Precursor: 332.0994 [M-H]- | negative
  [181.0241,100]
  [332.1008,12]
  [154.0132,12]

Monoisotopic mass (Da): 333.1060. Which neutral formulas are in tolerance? C10H19F3N3O4P (+0.4 ppm), C15H16FN5OS (+2.2 ppm), C11H16FN5O6 (-5.4 ppm), C18H15N5S (+5.6 ppm); 63 CHNOPSFCl formulas within 10 ppm. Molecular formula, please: C15H16FN5OS. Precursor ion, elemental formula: C15H15FN5OS-. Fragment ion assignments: 181.0241 C8H6FN2S-, 154.0132 C7H5FNS-. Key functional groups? urea, benzene ring, pyrazole, thiazole, aryl fluoride. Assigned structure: Cc1cc2sc(NC(=O)NCCc3ccn(C)n3)nc2cc1F. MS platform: Bruker timsTOF Pro 2. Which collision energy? 20/40/60 eV combined. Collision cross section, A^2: 184.2.
